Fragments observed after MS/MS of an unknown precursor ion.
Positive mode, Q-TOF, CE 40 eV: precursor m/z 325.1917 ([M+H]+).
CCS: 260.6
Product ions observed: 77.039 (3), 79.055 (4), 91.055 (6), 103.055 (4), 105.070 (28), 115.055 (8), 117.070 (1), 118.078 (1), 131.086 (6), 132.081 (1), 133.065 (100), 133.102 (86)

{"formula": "C20H24N2O2", "smiles": "C1(O)Cc2ccccc2C1NC(=O)NCCc1cc(C)cc(C)c1"}
